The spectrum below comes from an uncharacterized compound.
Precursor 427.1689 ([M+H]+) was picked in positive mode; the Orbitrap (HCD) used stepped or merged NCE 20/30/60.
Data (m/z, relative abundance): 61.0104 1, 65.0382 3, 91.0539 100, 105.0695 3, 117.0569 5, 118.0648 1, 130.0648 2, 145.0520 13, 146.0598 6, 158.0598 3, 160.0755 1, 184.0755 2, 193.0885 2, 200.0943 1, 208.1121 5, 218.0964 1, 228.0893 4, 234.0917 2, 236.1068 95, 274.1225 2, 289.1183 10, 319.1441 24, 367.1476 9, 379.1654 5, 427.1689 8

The [M+H]+ assignment implies a neutral mass of 427.1689 - 1.0073 = 426.1616 Da.
Of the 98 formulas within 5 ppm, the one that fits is C23H26N2O4S (+0.7 ppm, RDBE 12).
Fragment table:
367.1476 C21H23N2O2S+, loss of C2H4O2
319.1441 C20H19N2O2+, loss of C3H8O2S
289.1183 C15H17N2O4+, loss of C8H10S
236.1068 C16H14NO+, loss of C7H13NO3S
146.0598 C9H8NO+, loss of C14H19NO3S
145.0520 C9H7NO+, loss of C14H20NO3S
91.0539 C7H7+, loss of C16H20N2O4S; benzyl/tropylium
Fragment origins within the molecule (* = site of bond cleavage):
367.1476 *C(CCSC)NC(=O)Cn1ccc2cc(OCc3ccccc3)ccc21
319.1441 *CCC(*)NC(=O)Cn1ccc2cc(OCc3ccccc3)ccc21
236.1068 *Cn1ccc2cc(OCc3ccccc3)ccc21
91.0539 *Cc1ccccc1
Formula C23H26N2O4S - structure COC(=O)C(CCSC)NC(=O)Cn1ccc2cc(OCc3ccccc3)ccc21.
Molecule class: Amino acids, peptides, and analogues
